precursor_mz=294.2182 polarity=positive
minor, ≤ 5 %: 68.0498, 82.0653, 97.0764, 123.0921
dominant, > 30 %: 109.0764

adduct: [M+H]+
formula: C16H27N3O2
smiles: C1COC(C(C)C)CN(C(=O)CCc2cnn(C)c2C)C1
instrument: Bruker timsTOF Pro 2
collision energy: 60 eV
ccs: 174.4
